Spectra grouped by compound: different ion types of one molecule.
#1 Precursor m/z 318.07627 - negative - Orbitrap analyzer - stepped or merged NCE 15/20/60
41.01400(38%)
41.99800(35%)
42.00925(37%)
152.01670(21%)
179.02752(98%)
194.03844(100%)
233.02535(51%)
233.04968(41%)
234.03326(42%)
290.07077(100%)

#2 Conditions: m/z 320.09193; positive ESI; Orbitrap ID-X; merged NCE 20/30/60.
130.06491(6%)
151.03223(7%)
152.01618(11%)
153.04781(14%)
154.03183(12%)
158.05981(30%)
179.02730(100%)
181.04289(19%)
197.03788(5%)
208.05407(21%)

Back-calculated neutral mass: 319.0835 from 318.07627 as [M-H]-; 319.0847 from 320.09193 as [M+H]+.
Which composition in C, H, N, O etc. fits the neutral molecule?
C12H13N7O2S
For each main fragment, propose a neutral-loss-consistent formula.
from the [M-H]- precursor, 234.03326 C10H8N3O2S-, 152.01670 C7H6NOS-, 41.99800 CNO-, 41.01400 CHN2-
Deduced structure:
Cc1noc(CNC(=O)c2c(-n3cnnn3)sc(C)c2C)n1
